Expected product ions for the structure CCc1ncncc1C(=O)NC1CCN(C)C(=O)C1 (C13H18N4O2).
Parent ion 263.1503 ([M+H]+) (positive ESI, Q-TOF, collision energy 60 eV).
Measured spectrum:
ms2 = [(68.050, 4), (79.031, 3), (80.048, 5), (84.083, 4), (94.065, 4), (107.061, 3), (110.060, 6), (112.077, 100)]
CCS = 162.7
